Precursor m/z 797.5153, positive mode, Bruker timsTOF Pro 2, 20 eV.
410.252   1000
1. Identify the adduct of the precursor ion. [2M+Na]+
2. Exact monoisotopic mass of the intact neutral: 387.2634
3. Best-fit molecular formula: C21H33N5O2
4. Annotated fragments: 410.252 C21H33N5NaO2+
